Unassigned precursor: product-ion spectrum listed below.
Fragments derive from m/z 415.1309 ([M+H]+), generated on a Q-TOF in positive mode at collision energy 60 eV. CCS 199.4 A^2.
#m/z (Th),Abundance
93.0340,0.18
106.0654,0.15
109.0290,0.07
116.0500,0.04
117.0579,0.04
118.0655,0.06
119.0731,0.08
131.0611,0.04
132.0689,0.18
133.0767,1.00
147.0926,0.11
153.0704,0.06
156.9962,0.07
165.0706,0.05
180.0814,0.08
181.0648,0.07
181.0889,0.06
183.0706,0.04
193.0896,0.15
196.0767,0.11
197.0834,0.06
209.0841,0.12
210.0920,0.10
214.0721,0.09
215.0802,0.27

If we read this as [M+H]+, the neutral should be 415.1309 - 1.0073 = 414.1236 Da.
Formula: C19H21F3N2O3S, +2.7 ppm, RDBE 9 (one of 218 candidates at 10 ppm).
Annotated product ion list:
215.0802 C10H10F3N2+, loss of C9H12O3S
156.9962 C6H5O3S+, loss of C13H17F3N2
119.0731 C8H9N+, loss of C11H13F3NO3S
118.0655 C8H8N+, loss of C11H14F3NO3S
116.0500 C8H6N+, loss of C11H16F3NO3S
106.0654 C7H8N+, loss of C12H14F3NO3S
93.0340 C6H5O+, loss of C13H17F3N2O2S
Substructures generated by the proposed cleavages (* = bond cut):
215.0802 *Nc1cccc2c1CN(CC(F)(F)F)C2
156.9962 *Oc1ccc(S(*)(=O)=O)cc1
119.0731 *c1cccc2c1CN(*)C2
118.0655 *c1cccc2c1CN(*)C2
The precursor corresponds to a C19H21F3N2O3S species with structure CC(C)Oc1ccc(S(=O)(=O)Nc2cccc3c2CN(CC(F)(F)F)C3)cc1.
